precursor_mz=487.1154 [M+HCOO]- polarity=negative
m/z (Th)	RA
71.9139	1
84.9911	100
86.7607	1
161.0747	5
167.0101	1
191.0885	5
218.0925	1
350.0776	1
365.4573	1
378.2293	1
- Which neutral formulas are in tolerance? C20H21F3N2O4S (-0.5 ppm), C24H19N4O3P (-5.2 ppm), C15H20Cl2N10O2 (+5.5 ppm); 309 CHNOPSFCl formulas within 10 ppm
- Which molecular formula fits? C20H21F3N2O4S
- Main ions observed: 84.9911 CF3O-
- Assigned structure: O=C(CCc1ccccc1OC(F)(F)F)N(Cc1cccnc1)C1CCS(=O)(=O)C1
- Which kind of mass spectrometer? Bruker timsTOF Pro 2
- CE: 60 eV
- CCS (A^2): 205.1
